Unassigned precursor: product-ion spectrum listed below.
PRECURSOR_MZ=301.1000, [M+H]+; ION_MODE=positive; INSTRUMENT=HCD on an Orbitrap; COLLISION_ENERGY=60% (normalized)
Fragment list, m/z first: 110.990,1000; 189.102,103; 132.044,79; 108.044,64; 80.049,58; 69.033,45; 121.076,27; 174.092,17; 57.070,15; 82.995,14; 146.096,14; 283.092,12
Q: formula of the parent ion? C16H17N2O2S+. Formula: C16H16N2O2S. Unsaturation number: 10. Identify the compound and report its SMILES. Cc1cc(NC(=O)c2ccsc2)ccc1N1CCCC1=O.
